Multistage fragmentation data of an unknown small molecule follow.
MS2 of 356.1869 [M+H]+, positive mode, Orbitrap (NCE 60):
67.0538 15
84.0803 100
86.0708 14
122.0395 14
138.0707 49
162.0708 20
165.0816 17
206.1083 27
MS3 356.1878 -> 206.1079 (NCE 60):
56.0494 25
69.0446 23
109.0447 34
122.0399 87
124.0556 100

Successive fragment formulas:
C19H23FN5O+ -(C8H10N2O)-> C11H13FN3+
1. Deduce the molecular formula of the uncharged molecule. C19H22FN5O
2. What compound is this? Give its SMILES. N#CC1C(=O)NC(N2CCN(c3ccccc3F)CC2)=NC12CCCC2
